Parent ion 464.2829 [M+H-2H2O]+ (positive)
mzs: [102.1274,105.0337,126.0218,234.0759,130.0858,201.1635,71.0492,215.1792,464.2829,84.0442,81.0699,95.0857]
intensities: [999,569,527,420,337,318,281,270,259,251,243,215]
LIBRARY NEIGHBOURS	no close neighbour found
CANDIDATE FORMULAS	C26H45NO6S (0.0 ppm), C29H42ClN3O2 (+0.4 ppm), C19H45N7O4S2 (-1.4 ppm), C20H46N5O5PS (+2.1 ppm), C27H38F5N3 (-3.7 ppm); 52 CHNOPSFCl formulas within 5 ppm
FORMULA	C26H45NO6S
NP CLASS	Terpenoids > Steroids
GROUPS	amide; alcohol; sulfonic acid; steroid-type tetracycle
SMILES	CC(CCC(=O)NCCS(=O)(=O)O)C1CCC2C3C(O)CC4CC(O)CCC4(C)C3CCC12C
MAIN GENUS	Homo
INSTRUMENT	Orbitrap ID-X
COLLISION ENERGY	merged NCE 20/30/60
